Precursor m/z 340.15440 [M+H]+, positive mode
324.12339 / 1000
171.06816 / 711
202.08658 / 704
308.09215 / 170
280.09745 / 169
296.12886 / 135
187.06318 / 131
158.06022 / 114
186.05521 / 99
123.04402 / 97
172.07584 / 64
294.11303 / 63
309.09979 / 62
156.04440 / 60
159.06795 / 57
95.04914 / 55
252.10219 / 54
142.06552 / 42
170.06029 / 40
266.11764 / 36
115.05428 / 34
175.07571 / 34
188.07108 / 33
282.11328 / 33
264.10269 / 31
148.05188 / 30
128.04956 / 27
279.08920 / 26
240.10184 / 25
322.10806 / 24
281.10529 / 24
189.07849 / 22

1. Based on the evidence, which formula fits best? C20H21NO4
2. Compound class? Benzylisoquinolines
3. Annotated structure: COc1ccc(Cc2nccc3cc(OC)c(OC)cc23)cc1OC
4. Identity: papaverine
5. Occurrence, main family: Papaveraceae
6. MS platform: Orbitrap ID-X
7. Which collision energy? NCE 60
